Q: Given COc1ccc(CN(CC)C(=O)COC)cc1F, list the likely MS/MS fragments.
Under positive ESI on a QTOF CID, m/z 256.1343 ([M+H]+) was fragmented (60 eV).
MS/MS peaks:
{70.0224, 3}
{75.0237, 2}
{77.0397, 58}
{83.0297, 7} (C5H4F+)
{91.0548, 9}
{95.0298, 8} (C6H4F+)
{96.0378, 100} (C6H5F+)
{105.0342, 26}
{109.0454, 21} (C7H6F+)
{124.0327, 19} (C7H5FO+)
{139.0564, 69} (C8H8FO+)
